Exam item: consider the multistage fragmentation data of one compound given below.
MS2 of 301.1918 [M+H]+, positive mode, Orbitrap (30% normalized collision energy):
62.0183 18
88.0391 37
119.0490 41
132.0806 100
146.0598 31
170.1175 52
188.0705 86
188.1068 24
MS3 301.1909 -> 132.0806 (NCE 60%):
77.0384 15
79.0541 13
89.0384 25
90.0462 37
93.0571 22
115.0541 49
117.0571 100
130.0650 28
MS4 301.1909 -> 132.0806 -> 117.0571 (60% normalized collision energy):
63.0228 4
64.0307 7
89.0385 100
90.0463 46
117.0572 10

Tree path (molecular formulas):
C18H25N2O2+ -(C9H15NO2)-> C9H10N+ -(CH3)-> C8H7N+
Q: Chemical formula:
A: C18H24N2O2
Q: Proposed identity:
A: N-(cyclohexylmethyl)tryptophan
Q: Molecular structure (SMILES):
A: O=C(O)C(Cc1c[nH]c2ccccc12)NCC1CCCCC1
